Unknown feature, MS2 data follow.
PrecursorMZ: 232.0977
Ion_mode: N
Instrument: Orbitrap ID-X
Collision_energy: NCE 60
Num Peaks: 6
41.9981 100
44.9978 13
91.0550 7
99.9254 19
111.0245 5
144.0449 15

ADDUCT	[M-H]-
FORMULA	C13H15NO3
NAME	(2R)-3-methyl-2-(1-oxo-2,3-dihydro-1H-isoindol-2-yl)butanoic acid
SMILES	CC(C)C(C(=O)O)N1Cc2ccccc2C1=O
REPORTED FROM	Hericium erinaceus
